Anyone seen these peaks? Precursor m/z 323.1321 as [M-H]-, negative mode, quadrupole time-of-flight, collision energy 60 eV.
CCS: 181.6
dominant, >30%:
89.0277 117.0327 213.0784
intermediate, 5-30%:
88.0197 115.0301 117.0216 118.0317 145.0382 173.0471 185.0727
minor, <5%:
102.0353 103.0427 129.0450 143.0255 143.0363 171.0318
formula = C18H17FN4O
groups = amide; benzene ring; pyrrolidine; aryl fluoride
smiles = O=C(c1ccc2[nH]nnc2c1)N1CCC(Cc2ccc(F)cc2)C1
